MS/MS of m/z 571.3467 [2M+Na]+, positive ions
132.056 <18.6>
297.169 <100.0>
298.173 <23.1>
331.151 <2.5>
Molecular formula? C15H22N4O. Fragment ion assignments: 297.169 C15H22N4NaO+, 132.056 C7H6N3+. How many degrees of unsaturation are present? 7. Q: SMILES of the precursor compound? O=C(NCCn1cnnc1C1CC1)C1CC12CCCC2. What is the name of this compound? N-[2-(3-cyclopropyl-4H-1,2,4-triazol-4-yl)ethyl]spiro[2.4]heptane-1-carboxamide. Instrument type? Bruker timsTOF Pro 2. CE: 60 eV. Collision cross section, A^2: 235.0.
